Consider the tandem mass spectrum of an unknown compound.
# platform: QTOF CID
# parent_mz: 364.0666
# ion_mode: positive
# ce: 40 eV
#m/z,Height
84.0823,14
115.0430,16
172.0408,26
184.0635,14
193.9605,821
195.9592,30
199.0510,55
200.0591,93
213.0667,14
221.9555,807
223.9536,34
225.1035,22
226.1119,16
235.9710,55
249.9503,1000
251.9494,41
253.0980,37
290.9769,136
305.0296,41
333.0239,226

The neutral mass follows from [M+H]+ as 364.0666 - 1.0073 = 363.0593 Da.
The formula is C16H18BrN3O2 (+3.0 ppm, RDBE 9).
Fragments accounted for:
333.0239 C15H14BrN2O2+, loss of methylamine (CH5N)
290.9769 C12H8BrN2O2+, loss of C4H11N
249.9503 C10H5BrNO2+, loss of C6H14N2
221.9555 C9H5BrNO+, loss of C7H14N2O
193.9605 C8H5BrN+, loss of C8H14N2O2
Conclusion: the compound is CNC1CCCN(C(=O)c2cc(O)nc3ccc(Br)cc23)C1, formula C16H18BrN3O2.
